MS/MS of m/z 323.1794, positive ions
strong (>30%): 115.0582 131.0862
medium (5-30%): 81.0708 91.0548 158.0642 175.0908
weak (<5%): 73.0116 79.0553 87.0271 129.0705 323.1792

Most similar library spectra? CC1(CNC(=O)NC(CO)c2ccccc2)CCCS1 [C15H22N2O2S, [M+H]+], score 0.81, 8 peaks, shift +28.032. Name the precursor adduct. [M+H]+. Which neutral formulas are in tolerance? C17H26N2O2S (+1.9 ppm), C14H25ClF2N4 (-4.5 ppm), C12H27ClN6S (+4.6 ppm), C14H28Cl2N4 (+9.4 ppm); 29 CHNOPSFCl formulas within 10 ppm. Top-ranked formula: C17H26N2O2S. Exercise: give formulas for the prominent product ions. 175.0908 C7H15N2OS+; 158.0642 C7H12NOS+; 131.0862 C10H11+; 115.0582 C6H11S+; 91.0548 C7H7+; 81.0708 C6H9+. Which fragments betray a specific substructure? 91.0548 = benzyl/tropylium. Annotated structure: c1cccc(C(CCCO)NC(=O)NCC2(C)CCCS2)c1. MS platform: Bruker timsTOF Pro 2. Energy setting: 20/40/60 eV combined. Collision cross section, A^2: 176.7.
